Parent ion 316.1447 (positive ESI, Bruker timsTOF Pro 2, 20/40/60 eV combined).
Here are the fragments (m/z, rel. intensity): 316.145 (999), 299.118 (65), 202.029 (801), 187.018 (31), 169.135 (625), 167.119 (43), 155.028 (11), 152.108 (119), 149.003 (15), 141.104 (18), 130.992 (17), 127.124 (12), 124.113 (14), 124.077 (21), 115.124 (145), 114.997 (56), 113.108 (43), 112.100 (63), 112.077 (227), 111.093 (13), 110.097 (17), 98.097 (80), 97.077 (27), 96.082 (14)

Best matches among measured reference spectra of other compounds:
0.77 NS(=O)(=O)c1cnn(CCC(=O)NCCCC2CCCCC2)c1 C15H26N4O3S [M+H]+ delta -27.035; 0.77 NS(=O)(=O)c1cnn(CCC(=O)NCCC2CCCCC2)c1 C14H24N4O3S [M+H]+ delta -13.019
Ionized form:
[M+H]+
Anyone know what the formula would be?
C12H21N5O3S
What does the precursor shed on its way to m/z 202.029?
C6H14N2
Write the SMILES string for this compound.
CC1CN(C(=O)CCn2cc(S(N)(=O)=O)cn2)CC(C)N1
